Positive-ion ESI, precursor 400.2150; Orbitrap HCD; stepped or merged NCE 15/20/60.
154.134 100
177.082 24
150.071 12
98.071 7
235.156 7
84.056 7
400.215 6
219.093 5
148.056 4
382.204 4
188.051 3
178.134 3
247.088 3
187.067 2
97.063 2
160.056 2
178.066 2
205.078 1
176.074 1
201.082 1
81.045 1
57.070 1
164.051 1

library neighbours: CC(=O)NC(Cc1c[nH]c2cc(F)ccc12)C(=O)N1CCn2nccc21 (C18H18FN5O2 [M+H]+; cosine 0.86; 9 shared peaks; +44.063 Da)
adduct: [M+H]+
neutral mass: 399.2071
formula: C21H26FN5O2
rdbe: 11
smiles: N(C(=O)C(Cc1c[nH]c2cc(F)ccc12)NC(C)=O)c1cc(CC(C)(C)C)[nH]n1
